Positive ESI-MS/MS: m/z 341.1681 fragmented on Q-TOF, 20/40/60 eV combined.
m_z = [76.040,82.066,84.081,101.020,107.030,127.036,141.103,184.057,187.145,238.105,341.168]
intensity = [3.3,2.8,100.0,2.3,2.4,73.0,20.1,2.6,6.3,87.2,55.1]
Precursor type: [M+H]+. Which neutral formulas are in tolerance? C12H28N4O3S2 (+1.6 ppm), C17H22F2N2O3 (+2.9 ppm), C18H29O2PS (-5.2 ppm); 45 CHNOPSFCl formulas within 10 ppm. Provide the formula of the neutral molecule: C17H22F2N2O3. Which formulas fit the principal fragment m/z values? 238.105 C13H14F2NO+, 187.145 C9H19N2O2+, 141.103 C7H13N2O+, 127.036 C7H5F2+, 84.081 C5H10N+. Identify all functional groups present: amide; carbamate; benzene ring; piperidine; aryl fluoride. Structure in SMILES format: CCOC(=O)N(C)C1CCN(C(=O)Cc2cc(F)ccc2F)CC1.
